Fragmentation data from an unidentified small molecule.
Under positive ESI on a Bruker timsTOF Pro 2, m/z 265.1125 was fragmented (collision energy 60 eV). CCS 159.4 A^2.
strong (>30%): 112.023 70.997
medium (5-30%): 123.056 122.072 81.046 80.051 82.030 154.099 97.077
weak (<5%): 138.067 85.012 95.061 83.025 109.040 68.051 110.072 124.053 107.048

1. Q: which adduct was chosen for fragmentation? [M+H]+
2. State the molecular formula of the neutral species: C12H16N4OS
3. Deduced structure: COc1nc(C)cc(N(C)Cc2cnc(C)s2)n1
